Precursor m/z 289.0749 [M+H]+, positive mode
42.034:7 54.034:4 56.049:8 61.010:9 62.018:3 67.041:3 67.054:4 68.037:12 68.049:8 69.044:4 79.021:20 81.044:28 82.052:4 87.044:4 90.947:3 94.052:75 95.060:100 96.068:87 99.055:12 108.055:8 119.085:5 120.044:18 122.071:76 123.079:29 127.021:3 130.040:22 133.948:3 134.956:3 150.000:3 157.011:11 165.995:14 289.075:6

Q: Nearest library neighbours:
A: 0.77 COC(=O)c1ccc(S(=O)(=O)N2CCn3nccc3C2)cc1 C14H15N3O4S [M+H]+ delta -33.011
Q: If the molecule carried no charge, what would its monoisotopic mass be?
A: 288.0681
Q: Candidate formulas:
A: C13H12N4O2S (-1.6 ppm), C12H16O6S (+3.0 ppm), C9H15ClF2N2O4 (-4.2 ppm); 23 CHNOPSFCl formulas within 5 ppm
Q: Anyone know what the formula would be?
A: C13H12N4O2S
Q: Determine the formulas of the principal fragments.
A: 165.995 C7H4NO2S+, 123.079 C6H9N3+, 122.071 C6H8N3+, 96.068 C5H8N2+, 95.060 C5H7N2+, 94.052 C5H6N2+, 81.044 C4H5N2+, 68.037 C3H4N2+
Q: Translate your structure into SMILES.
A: N#Cc1ccc(S(=O)(=O)N2CCn3nccc3C2)cc1
Q: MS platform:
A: Orbitrap ID-X
Q: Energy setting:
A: NCE 45
